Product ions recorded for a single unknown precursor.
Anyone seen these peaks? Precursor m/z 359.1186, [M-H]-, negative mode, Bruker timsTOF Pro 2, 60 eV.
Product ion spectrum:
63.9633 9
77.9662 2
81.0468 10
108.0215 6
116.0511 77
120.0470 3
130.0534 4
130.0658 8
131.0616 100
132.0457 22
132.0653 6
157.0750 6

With [M-H]- as the ion type, we get M = 359.1186 + 1.0073 = 360.1259.
At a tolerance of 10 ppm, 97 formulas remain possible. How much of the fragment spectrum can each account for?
C17H20N4O3S +0.7 ppm, 100%
C14H21FN4O4S -2.4 ppm, 100%
C11H21N8O2PS +3.6 ppm, 100%
C15H25N2O4PS -3.9 ppm, 100%
Fragment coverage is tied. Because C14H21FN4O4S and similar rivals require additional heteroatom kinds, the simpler C17H20N4O3S is chosen (+0.7 ppm; RDBE 10).
Can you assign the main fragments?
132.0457 C8H6NO-, loss of C9H13N3O2S
131.0616 C8H7N2-, loss of C9H12N2O3S
116.0511 C8H6N-, loss of C9H13N3O3S
81.0468 C4H5N2-, loss of C13H14N2O3S
63.9633 O2S-, loss of C17H19N4O
Matched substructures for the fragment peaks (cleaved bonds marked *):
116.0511 *c1cccc(C)c1C#N
81.0468 *c1cnn(C)c1
Final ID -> Cc1cccc(S(=O)(=O)NC2CCCOC2c2cnn(C)c2)c1C#N | C17H20N4O3S
